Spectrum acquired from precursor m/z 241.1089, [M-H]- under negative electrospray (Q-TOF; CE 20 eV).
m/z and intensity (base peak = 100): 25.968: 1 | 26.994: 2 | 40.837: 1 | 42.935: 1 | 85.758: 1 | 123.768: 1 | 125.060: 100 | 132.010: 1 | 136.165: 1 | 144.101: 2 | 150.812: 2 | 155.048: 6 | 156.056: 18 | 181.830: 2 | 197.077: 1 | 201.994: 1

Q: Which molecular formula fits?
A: C13H14N4O
Q: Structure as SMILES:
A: CCCc1nnc(NCc2cccc(C#N)c2)o1
Q: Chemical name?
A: 3-{[(5-propyl-1,3,4-oxadiazol-2-yl)amino]methyl}benzonitrile
